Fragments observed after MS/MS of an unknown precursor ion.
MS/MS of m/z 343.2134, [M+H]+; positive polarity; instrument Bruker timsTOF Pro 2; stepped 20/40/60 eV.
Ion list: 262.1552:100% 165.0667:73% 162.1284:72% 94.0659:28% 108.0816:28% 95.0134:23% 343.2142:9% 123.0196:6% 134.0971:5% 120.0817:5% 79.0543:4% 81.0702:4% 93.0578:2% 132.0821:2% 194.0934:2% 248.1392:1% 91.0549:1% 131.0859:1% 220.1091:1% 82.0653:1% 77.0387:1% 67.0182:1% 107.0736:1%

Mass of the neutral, [M+H]+ basis: 343.2134 - 1.0073 = 342.2061 Da
10 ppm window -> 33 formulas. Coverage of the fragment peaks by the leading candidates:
C19H26N4O2 +1.6 ppm, 100%
C16H27FN4O3 -1.7 ppm, 72%
C17H31N2O3P -3.2 ppm, 72%
C14H27ClN8 +4.1 ppm, 93%
best_formula=C19H26N4O2 ppm_error=+1.6 rdbe=9
Going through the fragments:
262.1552 C14H20N3O2+, loss of C5H7N
165.0667 C8H9N2O2+, loss of C11H18N2
162.1284 C11H16N+, loss of C8H11N3O2
134.0971 C9H12N+, loss of C10H15N3O2
123.0196 C5H3N2O2+, loss of C14H24N2
108.0816 C7H10N+, loss of C12H17N3O2
94.0659 C6H8N+, loss of C13H19N3O2
Rough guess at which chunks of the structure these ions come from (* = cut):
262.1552 *C1CCCCCN1C(=O)c1ccc(=O)n(CCC)n1
165.0667 *C(=O)c1ccc(=O)n(CCC)n1
162.1284 *CCCCCC(*)c1cccn1C
134.0971 *CCCC(*)c1cccn1C
Output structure CCCn1nc(C(=O)N2CCCCCC2c2cccn2C)ccc1=O, formula C19H26N4O2.
